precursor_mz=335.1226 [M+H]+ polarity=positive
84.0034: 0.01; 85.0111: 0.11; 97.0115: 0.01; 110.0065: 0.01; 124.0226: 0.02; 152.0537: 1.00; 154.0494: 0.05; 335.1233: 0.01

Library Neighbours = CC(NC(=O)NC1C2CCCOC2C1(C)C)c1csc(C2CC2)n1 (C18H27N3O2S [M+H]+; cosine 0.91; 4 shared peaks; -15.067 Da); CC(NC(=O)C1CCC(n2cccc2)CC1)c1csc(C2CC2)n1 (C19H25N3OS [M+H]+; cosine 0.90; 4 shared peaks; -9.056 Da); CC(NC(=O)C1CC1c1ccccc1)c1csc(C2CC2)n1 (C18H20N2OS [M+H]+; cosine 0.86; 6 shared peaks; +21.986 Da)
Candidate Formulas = C17H19FN2O2S (+0.6 ppm), C10H19FN8S2 (-1.5 ppm), C10H23ClN2O8 (+3.1 ppm), C8H20ClFN6O5 (-4.3 ppm), C9H20F2N4O5S (+9.2 ppm); 74 CHNOPSFCl formulas within 10 ppm
Formula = C17H19FN2O2S
Groups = ester; methoxy; secondary amine; benzene ring; thiazole; aryl fluoride
Smiles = COC(=O)C(NC(C)c1csc(C2CC2)n1)c1ccc(F)cc1
Instrument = Bruker timsTOF Pro 2
Collision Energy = 20/40/60 eV combined
Ccs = 177.4
